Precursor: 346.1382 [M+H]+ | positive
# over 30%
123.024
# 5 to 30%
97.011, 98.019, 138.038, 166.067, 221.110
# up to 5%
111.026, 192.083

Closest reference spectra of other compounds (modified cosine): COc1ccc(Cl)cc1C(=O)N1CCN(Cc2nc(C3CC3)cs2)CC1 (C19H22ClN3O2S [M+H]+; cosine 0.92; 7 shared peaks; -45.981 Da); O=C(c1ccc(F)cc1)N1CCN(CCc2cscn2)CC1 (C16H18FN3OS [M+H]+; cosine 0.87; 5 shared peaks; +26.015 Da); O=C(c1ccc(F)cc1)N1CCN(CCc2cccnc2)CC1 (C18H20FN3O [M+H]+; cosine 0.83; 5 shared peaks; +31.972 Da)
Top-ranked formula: C18H20FN3OS
Structural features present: amide; tertiary amine; benzene ring; piperazine; thiazole; aryl fluoride
Structure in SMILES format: O=C(c1ccc(F)cc1)N1CCN(Cc2nc(C3CC3)cs2)CC1
Instrument: Orbitrap ID-X
CE: NCE 60%
